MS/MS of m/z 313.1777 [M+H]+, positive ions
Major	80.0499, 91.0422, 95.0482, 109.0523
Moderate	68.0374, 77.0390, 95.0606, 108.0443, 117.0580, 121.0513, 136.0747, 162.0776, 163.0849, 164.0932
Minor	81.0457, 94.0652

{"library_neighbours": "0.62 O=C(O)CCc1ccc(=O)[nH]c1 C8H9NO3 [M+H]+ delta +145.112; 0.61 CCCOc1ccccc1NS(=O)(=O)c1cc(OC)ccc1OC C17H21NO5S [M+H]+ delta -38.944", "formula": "C16H20N6O", "rdbe": "10", "smiles": "CCCOc1cc(CNc2c(C)c(C)nc3ncnn23)ccn1", "instrument": "Bruker timsTOF Pro 2", "collision_energy": "60 eV", "ccs": "181.8"}
